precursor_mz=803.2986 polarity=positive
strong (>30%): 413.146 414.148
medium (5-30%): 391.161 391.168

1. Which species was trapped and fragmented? [2M+Na]+
2. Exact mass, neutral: 390.1555
3. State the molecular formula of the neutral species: C21H21F3N2O2
4. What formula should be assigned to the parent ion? C42H42F6N4NaO4+
5. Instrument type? Bruker timsTOF Pro 2
6. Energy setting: 20 eV
7. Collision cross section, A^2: 256.4
